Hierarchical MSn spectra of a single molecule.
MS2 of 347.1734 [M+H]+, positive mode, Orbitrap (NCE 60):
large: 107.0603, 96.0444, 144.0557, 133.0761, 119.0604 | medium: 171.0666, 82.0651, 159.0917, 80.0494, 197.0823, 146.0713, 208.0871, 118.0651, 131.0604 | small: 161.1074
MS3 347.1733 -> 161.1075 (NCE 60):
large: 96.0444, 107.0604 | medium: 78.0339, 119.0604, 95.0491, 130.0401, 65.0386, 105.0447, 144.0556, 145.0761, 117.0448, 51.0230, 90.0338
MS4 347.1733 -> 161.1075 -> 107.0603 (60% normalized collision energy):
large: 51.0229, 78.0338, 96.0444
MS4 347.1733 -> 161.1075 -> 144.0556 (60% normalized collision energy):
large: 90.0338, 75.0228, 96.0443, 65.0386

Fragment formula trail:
C18H19N8+ -(C8H6N6)-> C10H13N2+ -(C4H6)-> C6H7N2+
Q: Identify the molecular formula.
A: C18H18N8
Q: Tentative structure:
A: c1ccc(NCC2CCN(c3nc4ccccc4n4nnnc34)C2)nc1
